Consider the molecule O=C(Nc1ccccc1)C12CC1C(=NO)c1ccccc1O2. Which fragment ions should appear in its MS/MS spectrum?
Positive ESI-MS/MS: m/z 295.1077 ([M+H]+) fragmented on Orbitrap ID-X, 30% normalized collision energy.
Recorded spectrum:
strong (>30%): 120.0444 [C7H6NO+] 130.0652 [C9H8N+] 131.0492 [C9H7O+] 132.0444 [C8H6NO+] 158.0602 [C10H8NO+] 159.0681 [C10H9NO+] 176.0710 [C10H10NO2+]
medium (5-30%): 92.0494 [C6H6N+] 144.0571 [C10H8O+] 174.0553 [C10H8NO2+] 202.0502 [C11H8NO3+] 249.1029 [C16H13N2O+]
